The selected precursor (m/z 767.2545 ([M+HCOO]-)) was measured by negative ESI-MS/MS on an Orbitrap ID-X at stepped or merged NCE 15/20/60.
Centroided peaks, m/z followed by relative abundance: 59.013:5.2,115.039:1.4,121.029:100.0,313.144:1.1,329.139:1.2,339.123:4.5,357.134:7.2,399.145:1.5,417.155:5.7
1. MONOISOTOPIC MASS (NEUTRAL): 722.2575
2. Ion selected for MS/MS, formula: C39H43O16-
3. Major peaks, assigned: 121.029 C7H5O2-, 59.013 C2H3O2-
4. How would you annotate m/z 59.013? C2H3O2-
5. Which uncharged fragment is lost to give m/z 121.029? C32H38O14
6. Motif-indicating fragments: 59.013 = acetate or sugar cross-ring ion
7. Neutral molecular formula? C38H42O14
8. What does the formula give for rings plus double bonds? 18
9. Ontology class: Organic acids and derivatives > Carboxylic acids and derivatives
10. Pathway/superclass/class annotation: Terpenoids / Diterpenoids
11. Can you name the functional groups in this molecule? ester; ketone; alcohol; benzene ring; epoxide
12. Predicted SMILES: C=C1C(OC(=O)c2ccccc2)C(O)C(=O)C(C)(C)C2OC2C(C)C(=O)C2(OC(C)=O)C(C1OC(=O)c1ccccc1)C(OC(C)=O)C(C)(O)C2O
13. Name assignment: Kansuinine B
14. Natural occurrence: Euphorbia kansui
